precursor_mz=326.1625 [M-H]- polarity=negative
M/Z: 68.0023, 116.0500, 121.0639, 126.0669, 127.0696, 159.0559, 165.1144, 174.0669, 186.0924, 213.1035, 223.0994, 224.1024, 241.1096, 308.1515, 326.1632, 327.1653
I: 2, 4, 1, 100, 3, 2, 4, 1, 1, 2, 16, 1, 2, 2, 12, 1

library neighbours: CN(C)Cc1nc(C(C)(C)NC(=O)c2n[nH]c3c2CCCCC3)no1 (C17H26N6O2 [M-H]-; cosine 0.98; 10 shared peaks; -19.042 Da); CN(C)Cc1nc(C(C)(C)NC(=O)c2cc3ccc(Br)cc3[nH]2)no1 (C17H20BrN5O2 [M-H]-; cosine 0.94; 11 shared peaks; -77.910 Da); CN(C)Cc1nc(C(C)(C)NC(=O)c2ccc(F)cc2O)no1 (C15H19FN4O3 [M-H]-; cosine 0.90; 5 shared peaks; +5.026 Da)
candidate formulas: C9H23ClFN9O (-0.1 ppm), C17H21N5O2 (+0.8 ppm), C13H29NO6S (-5.4 ppm); 29 CHNOPSFCl formulas within 10 ppm
formula: C17H21N5O2
fragments: 223.0994 C13H11N4-; 165.1144 C8H13N4-; 126.0669 C5H8N3O-; 116.0500 C8H6N-
smiles: CN(C)Cc1nc(C(C)(C)NC(=O)c2cc3ccccc3[nH]2)no1
name: N-(2-{5-[(dimethylamino)methyl]-1,2,4-oxadiazol-3-yl}propan-2-yl)-1H-indole-2-carboxamide
instrument: Bruker timsTOF Pro 2
collision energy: stepped 20/40/60 eV
ccs: 183.2
